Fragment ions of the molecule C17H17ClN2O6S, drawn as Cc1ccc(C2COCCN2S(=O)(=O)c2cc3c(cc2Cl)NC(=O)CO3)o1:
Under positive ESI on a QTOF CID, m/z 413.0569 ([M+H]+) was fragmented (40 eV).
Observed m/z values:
125.060 14 C7H9O2+
170.001 9 C7H5ClNO2+
182.001 100 C8H5ClNO2+
197.996 39
245.962 15 C8H5ClNO4S+
289.004 11 C10H10ClN2O4S+
CCS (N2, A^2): 194.0
